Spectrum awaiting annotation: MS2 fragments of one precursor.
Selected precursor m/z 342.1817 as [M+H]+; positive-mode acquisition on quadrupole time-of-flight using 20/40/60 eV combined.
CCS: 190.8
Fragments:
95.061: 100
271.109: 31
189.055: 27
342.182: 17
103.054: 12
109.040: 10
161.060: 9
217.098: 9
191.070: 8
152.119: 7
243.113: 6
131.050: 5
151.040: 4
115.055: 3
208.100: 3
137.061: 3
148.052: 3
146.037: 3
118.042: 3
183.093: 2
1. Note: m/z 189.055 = C11H9O3+
2. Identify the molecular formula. C19H23N3O3
3. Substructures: amide; methoxy; benzene ring; pyrazole
4. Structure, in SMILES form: COc1cccc2c1OCC(C(=O)N(Cc1cnn(C)c1)C(C)C)=C2
